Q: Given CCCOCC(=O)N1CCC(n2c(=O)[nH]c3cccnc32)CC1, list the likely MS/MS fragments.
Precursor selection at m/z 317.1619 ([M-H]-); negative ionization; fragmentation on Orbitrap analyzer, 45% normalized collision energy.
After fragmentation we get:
peak_list = [(134.0355, 100), (317.1619, 11), (217.1090, 7), (133.0277, 5), (188.0825, 4)]
